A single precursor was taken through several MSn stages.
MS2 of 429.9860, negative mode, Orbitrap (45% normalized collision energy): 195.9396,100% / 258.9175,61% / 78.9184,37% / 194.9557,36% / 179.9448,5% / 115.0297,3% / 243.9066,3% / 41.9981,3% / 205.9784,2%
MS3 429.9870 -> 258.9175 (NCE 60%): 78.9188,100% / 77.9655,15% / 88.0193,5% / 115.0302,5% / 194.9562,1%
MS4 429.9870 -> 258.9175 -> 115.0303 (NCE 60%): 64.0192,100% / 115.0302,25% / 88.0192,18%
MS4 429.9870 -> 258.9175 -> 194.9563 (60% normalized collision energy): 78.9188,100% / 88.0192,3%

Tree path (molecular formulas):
C18H13BrN3O3S- -(C11H9NO)-> C7H4BrN2O2S-
adduct	[M-H]-
formula	C18H14BrN3O3S
smiles	Cc1cccc2c(CC(=O)NS(=O)(=O)c3cc(Br)cc(C#N)c3)c[nH]c12
